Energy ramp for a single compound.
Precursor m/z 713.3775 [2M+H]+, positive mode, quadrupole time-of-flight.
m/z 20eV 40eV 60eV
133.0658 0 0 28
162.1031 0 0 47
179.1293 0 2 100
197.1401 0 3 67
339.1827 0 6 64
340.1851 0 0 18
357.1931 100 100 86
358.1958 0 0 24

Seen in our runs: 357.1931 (C19H25N4O3+) tops the low-energy scan, 179.1293 (C9H15N4+) tops the high-energy scan.
{"fragments": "357.1931 C19H25N4O3+, 339.1827 C19H23N4O2+, 197.1401 C9H17N4O+, 179.1293 C9H15N4+, 162.1031 C9H12N3+, 133.0658 C9H9O+", "formula": "C19H24N4O3", "smiles": "Cn1cnnc1C1CC(O)C(CNC(=O)Cc2ccc3c(c2)CCO3)C1"}
